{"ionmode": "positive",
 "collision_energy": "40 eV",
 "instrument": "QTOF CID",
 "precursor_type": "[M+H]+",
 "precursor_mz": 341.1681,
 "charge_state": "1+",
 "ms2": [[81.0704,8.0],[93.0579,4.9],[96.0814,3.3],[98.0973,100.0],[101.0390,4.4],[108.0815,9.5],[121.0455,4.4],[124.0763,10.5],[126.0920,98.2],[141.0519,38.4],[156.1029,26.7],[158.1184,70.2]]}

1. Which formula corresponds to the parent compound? C17H22F2N2O3
2. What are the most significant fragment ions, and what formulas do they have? 158.1184 C8H16NO2+, 156.1029 C8H14NO2+, 141.0519 C8H7F2+, 126.0920 C7H12NO+, 101.0390 C8H5+, 98.0973 C6H12N+, 96.0814 C6H10N+, 81.0704 C6H9+
3. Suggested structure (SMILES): COC(=O)C1CCN(C(=O)NC(C)c2cccc(F)c2F)CC1C
